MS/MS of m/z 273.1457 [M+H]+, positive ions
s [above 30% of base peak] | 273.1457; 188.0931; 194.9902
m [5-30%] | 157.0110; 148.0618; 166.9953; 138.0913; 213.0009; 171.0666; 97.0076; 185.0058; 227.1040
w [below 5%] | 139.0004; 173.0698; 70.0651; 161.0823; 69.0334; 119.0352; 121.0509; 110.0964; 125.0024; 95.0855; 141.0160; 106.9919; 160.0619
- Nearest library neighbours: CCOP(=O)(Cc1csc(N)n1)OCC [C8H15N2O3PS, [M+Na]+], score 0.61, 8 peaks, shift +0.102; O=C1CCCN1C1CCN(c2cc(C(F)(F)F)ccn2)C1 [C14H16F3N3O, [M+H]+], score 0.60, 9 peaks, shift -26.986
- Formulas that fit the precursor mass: C13H16N6O (-0.5 ppm), C15H19F3O (-1.4 ppm), C8H16F4N6 (+4.3 ppm), C12H20N2O5 (+4.4 ppm); 8 CHNOPSFCl formulas within 5 ppm
- Molecular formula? C13H16N6O
- Structural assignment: c12[nH]cnc1ncnc2N1CCC(N2CCCC2=O)C1
- Which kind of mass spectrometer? Orbitrap ID-X
- Which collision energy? stepped or merged NCE 20/30/45/60
